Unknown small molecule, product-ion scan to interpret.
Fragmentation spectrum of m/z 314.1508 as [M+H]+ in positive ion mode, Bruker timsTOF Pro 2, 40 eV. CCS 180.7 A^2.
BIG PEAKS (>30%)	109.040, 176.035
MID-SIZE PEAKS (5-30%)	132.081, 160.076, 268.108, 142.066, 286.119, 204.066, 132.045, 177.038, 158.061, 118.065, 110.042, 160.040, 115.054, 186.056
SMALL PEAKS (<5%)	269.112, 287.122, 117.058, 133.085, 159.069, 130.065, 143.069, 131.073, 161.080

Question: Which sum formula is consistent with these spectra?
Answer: C17H19N3O3
Question: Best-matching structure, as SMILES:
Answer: CCOC(=O)c1ccc2c(c1)CCCN2C(=O)c1ccnn1C
